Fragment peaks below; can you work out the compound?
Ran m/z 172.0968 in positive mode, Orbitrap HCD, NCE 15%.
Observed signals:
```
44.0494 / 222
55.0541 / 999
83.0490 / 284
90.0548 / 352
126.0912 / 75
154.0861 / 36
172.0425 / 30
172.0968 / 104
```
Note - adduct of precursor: [M+H]+. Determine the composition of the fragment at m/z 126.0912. C7H12NO+. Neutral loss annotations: CH2O2 (formic acid (or H2O + CO)) to 126.0912. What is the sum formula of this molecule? C8H13NO3. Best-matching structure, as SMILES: C(C)(NC(=O)C1CCC1)C(=O)O.
